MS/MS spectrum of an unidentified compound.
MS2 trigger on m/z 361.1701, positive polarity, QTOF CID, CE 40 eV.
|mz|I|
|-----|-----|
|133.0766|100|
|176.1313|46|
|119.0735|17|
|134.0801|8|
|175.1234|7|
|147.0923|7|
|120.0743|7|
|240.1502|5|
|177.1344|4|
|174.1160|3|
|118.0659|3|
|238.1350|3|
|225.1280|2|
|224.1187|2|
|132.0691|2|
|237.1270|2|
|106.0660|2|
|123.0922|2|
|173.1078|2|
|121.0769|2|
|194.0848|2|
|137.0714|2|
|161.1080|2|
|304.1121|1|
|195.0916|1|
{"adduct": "[M+H]+", "formula": "C18H24N4O2S", "smiles": "CCCN1Cc2cccc(NS(=O)(=O)c3ccc(N(C)C)nc3)c2C1"}
